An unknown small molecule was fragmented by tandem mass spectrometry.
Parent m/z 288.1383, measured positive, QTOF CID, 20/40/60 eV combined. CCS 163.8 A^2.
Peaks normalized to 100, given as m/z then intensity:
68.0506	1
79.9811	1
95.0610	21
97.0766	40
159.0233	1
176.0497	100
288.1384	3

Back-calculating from [M+H]+, 288.1383 - 1.0073 yields a neutral mass of 287.1310 Da.
Elemental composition C12H21N3O3S (+2.3 ppm, RDBE 4), picked from 25 formulas within 10 ppm.
Breaking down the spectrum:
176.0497 C5H10N3O2S+, loss of C7H12O
97.0766 C5H9N2+, loss of C7H13NO3S
95.0610 C5H7N2+, loss of C7H15NO3S
Portions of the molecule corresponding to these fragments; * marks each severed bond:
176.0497 *NS(=O)(=O)c1c(C)cnn1C
97.0766 *c1c(C)cnn1C
95.0610 *c1c(C)cnn1C
This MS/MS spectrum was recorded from O1CCC(CC)(NS(=O)(=O)c2c(C)cnn2C)CC1, which has the formula C12H21N3O3S.
